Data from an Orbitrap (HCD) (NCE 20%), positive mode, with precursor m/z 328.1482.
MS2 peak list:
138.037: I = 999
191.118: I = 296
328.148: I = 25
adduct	[M+H]+
formula	C18H21N3OS
precursor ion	C18H22N3OS+
smiles	O=C1CN(Cc2nc3c(s2)CCC3)CCN1Cc1ccccc1
